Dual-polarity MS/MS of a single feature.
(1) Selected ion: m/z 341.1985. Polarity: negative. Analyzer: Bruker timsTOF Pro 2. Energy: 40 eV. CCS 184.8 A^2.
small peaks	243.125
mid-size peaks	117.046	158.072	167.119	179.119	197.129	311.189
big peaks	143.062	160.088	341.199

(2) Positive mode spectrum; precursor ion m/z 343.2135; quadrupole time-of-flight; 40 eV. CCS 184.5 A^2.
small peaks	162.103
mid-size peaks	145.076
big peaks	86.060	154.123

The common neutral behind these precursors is 342.2058 from 341.1985 as [M-H]-, 342.2062 from 343.2135 as [M+H]+.
formula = C19H26N4O2
fragments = from the [M-H]- precursor, 311.189 C18H23N4O-; 197.129 C10H17N2O2-; 179.119 C10H15N2O-; 160.088 C9H10N3-; 143.062 C9H7N2-
smiles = CC(NC(=O)C1COCCN1C1CCCC1)c1nc2ccccc2[nH]1
